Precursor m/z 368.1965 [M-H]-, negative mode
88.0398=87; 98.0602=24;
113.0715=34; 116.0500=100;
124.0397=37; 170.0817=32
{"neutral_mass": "369.2052", "candidate_formulas": "C16H36ClN3S2 (-0.4 ppm), C16H28ClN7O (-1.7 ppm), C17H23N9O (+3.3 ppm), C21H27N3O3 (-4.0 ppm); 23 CHNOPSFCl formulas within 5 ppm", "formula": "C21H27N3O3", "groups": "amide, benzene ring, indole, morpholine", "smiles": "O1CCN(C(=O)C(C)NC(=O)C2CCC2)C(Cc2c[nH]c3ccccc23)C1", "instrument": "Orbitrap ID-X", "collision_energy": "NCE 60%"}
